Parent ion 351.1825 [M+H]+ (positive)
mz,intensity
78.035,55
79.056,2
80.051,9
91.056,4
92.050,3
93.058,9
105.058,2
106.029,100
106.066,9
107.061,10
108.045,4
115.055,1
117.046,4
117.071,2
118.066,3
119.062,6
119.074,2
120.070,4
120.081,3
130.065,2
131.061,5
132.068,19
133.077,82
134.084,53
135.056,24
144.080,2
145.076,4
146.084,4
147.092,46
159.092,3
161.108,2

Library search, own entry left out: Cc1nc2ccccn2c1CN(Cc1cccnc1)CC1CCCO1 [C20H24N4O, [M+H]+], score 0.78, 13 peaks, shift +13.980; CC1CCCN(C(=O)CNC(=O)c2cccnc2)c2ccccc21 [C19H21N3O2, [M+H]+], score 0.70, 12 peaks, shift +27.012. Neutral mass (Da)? 350.1743. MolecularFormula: C20H22N4O2. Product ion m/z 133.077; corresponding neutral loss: C12H14N2O2. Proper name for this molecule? N-{2-[4-(cyclopropylmethyl)-1,2,3,4-tetrahydroquinoxalin-1-yl]-2-oxoethyl}pyridine-3-carboxamide. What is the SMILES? O=C(NCC(=O)N1CCN(CC2CC2)c2ccccc21)c1cccnc1. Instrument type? Bruker timsTOF Pro 2. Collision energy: 60 eV. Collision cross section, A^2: 181.5.
